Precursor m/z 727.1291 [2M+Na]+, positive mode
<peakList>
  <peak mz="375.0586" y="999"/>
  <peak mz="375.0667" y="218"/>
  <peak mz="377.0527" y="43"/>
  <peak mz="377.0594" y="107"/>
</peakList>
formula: C16H14F2N2O3S
instrument: Bruker timsTOF Pro 2
collision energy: 20 eV
ccs: 243.3
